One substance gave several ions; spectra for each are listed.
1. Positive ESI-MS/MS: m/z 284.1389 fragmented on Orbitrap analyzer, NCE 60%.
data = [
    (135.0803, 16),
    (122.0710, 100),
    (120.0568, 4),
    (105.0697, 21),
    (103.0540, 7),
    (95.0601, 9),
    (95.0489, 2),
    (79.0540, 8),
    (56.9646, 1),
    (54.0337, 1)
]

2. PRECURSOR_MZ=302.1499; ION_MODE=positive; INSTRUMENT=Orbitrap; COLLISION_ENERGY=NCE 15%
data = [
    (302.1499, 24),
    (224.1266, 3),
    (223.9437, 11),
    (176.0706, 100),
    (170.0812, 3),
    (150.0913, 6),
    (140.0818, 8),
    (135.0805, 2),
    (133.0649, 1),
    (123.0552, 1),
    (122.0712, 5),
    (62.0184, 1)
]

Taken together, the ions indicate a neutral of 301.1422 from 284.1389 as [M+H-H2O]+, 301.1426 from 302.1499 as [M+H]+.
MolecularFormula: C16H19N3O3
Which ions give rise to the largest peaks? from the [M+H]+ precursor, 176.0706 C10H10NO2+; 150.0913 C9H12NO+; 140.0818 C6H10N3O+; 122.0712 C6H8N3+
Elucidated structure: CCc1onc(C)c1NC(=O)N1CCc2ccc(O)cc2C1
